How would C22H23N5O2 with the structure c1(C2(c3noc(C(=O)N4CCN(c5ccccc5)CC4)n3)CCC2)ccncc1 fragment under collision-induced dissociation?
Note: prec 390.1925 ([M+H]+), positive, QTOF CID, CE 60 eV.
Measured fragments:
peak_mz;RA
131.061;100
104.050;10
130.066;7
118.065;6
132.081;6
117.058;6
120.081;5
159.092;4
119.073;4
77.039;3
160.100;2
189.103;2
Ion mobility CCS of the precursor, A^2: 210.3
